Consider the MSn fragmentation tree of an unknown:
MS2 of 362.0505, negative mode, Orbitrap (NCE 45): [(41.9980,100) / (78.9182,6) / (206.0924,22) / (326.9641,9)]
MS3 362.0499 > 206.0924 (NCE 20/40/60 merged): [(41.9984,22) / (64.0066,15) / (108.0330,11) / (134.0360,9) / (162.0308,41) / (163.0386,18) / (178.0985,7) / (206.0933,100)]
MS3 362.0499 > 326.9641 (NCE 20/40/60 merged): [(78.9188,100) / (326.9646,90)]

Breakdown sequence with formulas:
C16H17BrN3O2- -(C6H5Br)-> C10H12N3O2-
C16H17BrN3O2- -(C2H11)-> C14H6BrN3O2-
adduct: [M-H]-
formula: C16H18BrN3O2
smiles: CC(C)CN1CC2=C(C1=O)C(c1ccc(Br)cc1)NC(=O)N2
